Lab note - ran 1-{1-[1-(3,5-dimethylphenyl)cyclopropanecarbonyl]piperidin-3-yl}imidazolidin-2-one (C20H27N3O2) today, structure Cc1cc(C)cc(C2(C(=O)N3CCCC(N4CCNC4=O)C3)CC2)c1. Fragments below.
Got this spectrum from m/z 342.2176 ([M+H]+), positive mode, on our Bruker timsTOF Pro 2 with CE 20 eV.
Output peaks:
106.0654[9%] C7H8N+
137.1080[18%] C8H13N2+
145.1017[67%] C11H13+
152.1188[4%] C8H14N3+
170.1296[6%] C8H16N3O+
173.0967[26%] C12H13O+
256.1705[5%] C17H22NO+
315.0944[5%]
342.2180[100%] C20H28N3O2+
